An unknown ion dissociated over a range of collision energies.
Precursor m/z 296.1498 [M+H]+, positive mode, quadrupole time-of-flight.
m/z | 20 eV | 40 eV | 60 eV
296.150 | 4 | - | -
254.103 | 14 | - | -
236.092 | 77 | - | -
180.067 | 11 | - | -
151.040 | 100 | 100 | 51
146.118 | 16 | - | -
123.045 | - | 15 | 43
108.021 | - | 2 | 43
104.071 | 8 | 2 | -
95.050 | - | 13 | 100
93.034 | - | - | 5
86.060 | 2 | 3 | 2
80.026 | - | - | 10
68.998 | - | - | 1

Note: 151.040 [C8H7O3+] is the top peak at low CE, replaced by 95.050 [C6H7O+] once the energy is high.
- What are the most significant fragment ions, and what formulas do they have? 254.103 C12H16NO5+, 236.092 C12H14NO4+, 180.067 C9H10NO3+, 151.040 C8H7O3+, 146.118 C7H16NO2+, 123.045 C7H7O2+, 108.021 C6H4O2+, 95.050 C6H7O+
- Molecular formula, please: C15H21NO5
- Report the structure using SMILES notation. c1cc(OC)cc(C(=O)NCC(C)C(=O)OC(C)C)c1O
